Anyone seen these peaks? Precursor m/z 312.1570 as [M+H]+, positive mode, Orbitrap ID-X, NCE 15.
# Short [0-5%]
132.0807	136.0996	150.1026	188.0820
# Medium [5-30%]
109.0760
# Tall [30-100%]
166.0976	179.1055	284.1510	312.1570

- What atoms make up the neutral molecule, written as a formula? C15H17N7O
- What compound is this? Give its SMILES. Cc1cc(C)nn1CCNC(=O)c1nnn(-c2ccccc2)n1
